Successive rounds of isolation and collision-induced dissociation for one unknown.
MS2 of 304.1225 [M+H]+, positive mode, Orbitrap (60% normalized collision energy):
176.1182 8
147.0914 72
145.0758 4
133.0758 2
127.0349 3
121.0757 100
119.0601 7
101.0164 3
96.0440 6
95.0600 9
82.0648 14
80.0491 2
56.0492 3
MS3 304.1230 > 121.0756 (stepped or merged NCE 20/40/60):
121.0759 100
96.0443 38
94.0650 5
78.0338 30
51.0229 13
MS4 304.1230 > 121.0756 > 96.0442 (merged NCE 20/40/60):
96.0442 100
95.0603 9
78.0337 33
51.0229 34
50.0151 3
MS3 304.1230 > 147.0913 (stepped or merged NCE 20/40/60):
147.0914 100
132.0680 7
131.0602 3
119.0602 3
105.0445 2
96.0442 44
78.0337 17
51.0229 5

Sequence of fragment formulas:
C14H18N5OS+ -(C7H9N3OS)-> C7H9N2+
C14H18N5OS+ -(C5H7N3OS)-> C9H11N2+
1. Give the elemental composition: C14H17N5OS
2. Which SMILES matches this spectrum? O=C(CN1CCN(c2ccccn2)CC1)Nc1nccs1
3. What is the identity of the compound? 1-Pyrazineacetamide, hexahydro-4-(2-pyridinyl)-N-(2-thiazolyl)-
